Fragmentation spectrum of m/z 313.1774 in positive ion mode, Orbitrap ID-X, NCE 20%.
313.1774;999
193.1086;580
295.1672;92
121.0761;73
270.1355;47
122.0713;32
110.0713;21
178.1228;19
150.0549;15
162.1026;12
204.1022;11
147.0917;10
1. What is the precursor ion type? [M+H]+
2. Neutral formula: C16H20N6O
3. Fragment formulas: 295.1672 C16H19N6+, 193.1086 C9H13N4O+, 121.0761 C7H9N2+
4. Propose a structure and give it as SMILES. CNc1nc(C)cc(C(=O)N2CCN(c3ccccn3)CC2)n1
